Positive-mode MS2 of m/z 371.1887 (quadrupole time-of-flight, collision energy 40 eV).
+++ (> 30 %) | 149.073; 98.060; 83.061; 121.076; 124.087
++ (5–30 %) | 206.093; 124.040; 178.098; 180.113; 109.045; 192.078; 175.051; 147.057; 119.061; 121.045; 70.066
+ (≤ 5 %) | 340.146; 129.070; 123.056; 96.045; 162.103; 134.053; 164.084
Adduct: [M+H]+
Neutral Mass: 370.1805
Precursor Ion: C20H24FN4O2+
Fragments: 121.076 C7H9N2+, 98.060 C5H8NO+, 83.061 C4H7N2+
Diagnostic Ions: 109.045 = fluorobenzyl
Formula: C20H23FN4O2
Rdbe: 11
Groups: amide, lactam, benzene ring, imidazole, aryl fluoride
Smiles: CN1C(=O)CC(C(=O)NCC2(c3cccc(F)c3)CC2)C1c1nccn1C
